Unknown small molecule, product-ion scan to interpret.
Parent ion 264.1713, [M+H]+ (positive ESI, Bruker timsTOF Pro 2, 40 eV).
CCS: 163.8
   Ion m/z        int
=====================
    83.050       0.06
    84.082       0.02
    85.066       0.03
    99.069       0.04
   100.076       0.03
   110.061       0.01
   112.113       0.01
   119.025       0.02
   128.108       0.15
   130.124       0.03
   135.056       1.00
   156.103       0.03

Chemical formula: C14H21N3O2. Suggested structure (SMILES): CCN(CC1CCCO1)C(=O)Nc1ccnc(C)c1. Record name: 3-ethyl-1-(2-methylpyridin-4-yl)-3-[(oxolan-2-yl)methyl]urea.
